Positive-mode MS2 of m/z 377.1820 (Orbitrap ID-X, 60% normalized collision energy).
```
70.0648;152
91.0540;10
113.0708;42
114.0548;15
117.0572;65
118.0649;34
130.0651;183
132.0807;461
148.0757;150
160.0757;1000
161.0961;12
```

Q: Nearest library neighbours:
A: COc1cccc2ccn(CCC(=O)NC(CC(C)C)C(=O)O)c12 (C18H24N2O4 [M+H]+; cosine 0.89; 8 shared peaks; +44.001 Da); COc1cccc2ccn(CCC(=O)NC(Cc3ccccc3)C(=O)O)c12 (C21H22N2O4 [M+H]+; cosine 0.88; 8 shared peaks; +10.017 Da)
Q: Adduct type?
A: [M+H]+
Q: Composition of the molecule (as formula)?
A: C18H24N4O5
Q: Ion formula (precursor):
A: C18H25N4O5+
Q: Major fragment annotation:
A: 160.0757 C10H10NO+, 132.0807 C9H10N+, 130.0651 C9H8N+
Q: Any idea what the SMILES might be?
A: COc1cccc2ccn(CCC(=O)NC(CCCNC(N)=O)C(=O)O)c12
